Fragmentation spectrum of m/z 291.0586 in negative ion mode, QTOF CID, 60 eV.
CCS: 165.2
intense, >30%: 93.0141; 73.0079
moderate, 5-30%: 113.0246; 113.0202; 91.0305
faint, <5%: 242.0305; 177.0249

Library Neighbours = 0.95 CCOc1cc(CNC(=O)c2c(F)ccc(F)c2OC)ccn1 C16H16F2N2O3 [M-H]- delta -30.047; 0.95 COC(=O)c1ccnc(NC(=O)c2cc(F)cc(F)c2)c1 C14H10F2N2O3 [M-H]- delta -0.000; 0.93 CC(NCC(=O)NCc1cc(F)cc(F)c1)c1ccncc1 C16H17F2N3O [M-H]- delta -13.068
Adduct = [M-H]-
Candidate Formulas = C14H10F2N2O3 (-0.2 ppm), C18H13O2P (+1.9 ppm), C16H14ClFO2 (-2.6 ppm); 58 CHNOPSFCl formulas within 10 ppm
Formula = C14H10F2N2O3
Fragments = 113.0202 C6H3F2-, 93.0141 C6H2F-, 73.0079 C6H-
Smiles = COC(=O)c1ccnc(NC(=O)c2ccc(F)c(F)c2)c1
